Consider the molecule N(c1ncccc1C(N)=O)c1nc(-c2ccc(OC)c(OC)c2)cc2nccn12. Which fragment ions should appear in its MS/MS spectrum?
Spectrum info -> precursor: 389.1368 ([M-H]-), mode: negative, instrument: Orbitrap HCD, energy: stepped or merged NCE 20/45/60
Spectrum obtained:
major (above 30% of base peak): 389.135
moderate (5-30%): 373.104; 359.088; 292.059; 269.103; 254.080; 239.057; 226.072
minor (below 5%): 374.111; 253.072; 161.046; 106.041
